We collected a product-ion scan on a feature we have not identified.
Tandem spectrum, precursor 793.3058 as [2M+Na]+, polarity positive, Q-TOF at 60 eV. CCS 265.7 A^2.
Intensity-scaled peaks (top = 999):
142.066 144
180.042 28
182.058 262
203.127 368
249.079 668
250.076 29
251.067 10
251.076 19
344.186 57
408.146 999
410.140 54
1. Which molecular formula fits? C19H23N5O2S
2. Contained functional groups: sulfonamide, benzene ring, pyridine
3. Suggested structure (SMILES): CC(C)c1nc2n(n1)CCCC2NS(=O)(=O)Cc1cccc2cccnc12
